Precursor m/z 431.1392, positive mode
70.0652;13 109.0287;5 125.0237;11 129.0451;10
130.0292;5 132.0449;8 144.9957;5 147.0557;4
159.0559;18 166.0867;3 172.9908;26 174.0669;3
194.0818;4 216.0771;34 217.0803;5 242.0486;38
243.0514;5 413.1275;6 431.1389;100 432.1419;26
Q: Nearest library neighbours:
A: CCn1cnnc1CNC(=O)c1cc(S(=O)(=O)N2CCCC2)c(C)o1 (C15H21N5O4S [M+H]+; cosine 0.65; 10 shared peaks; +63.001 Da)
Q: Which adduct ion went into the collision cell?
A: [M+H]+
Q: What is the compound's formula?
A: C20H22N4O5S
Q: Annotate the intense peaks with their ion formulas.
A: 242.0486 C10H12NO4S+; 216.0771 C11H10N3O2+; 172.9908 C6H5O4S+
Q: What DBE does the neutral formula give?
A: 12
Q: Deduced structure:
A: Cc1oc(C(=O)N(C)Cc2nc3ccccc3c(=O)[nH]2)cc1S(=O)(=O)N1CCCC1
Q: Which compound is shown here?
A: N,5-dimethyl-N-[(4-oxo-3,4-dihydroquinazolin-2-yl)methyl]-4-(pyrrolidine-1-sulfonyl)furan-2-carboxamide
Q: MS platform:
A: Bruker timsTOF Pro 2
Q: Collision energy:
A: 20/40/60 eV combined
Q: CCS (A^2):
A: 209.6
